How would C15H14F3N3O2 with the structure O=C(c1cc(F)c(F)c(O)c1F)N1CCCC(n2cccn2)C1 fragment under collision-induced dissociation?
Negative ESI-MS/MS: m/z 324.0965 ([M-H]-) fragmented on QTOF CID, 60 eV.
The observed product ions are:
DOMINANT (30-100%): [145.999 [C6HF3O-]]
INTERMEDIATE (5-30%): [182.006 [C8H2F2NO2-]	202.013 [C8H3F3NO2-]	127.001 [C6HF2O-]	118.004	208.022 [C10H4F2NO2-]	125.992	97.998	181.011 [C9H3F2O2-]	256.060 [C12H9F3NO2-]	128.009]
MINOR (0-5%): [67.031 [C3H3N2-]]
